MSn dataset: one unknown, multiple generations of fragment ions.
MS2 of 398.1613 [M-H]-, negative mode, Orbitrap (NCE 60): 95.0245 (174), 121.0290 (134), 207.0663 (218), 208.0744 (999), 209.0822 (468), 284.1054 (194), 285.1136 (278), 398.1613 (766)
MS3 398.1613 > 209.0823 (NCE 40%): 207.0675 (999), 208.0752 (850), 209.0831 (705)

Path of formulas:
C23H20N5O2- -(C11H11NO2)-> C12H9N4-
What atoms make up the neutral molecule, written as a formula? C23H21N5O2
Propose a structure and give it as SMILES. c1cn2c(Nc3cccc(C(=O)N4CCOCC4)c3)c(-c3ccccc3)nc2cn1
What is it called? N-[3-(MORPHOLINE-4-CARBONYL)PHENYL]-2-PHENYLIMIDAZO[1,2-A]PYRAZIN-3-AMINE
